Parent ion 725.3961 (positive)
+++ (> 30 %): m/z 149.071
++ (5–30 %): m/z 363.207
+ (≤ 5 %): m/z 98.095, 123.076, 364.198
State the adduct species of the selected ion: [2M+H]+
What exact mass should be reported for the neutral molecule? 362.1954
Molecular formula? C18H26N4O4
Annotate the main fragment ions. 149.071 C8H9N2O+; 98.095 C6H12N+
Top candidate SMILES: CC(=O)N(CC(=O)O)C1CCCN(C(=O)c2ccc(N(C)C)nc2)CC1
Proposed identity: 2-(N-{1-[6-(dimethylamino)pyridine-3-carbonyl]azepan-4-yl}acetamido)acetic acid
Which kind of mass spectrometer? Bruker timsTOF Pro 2
CE: 60 eV
Collision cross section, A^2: 266.1
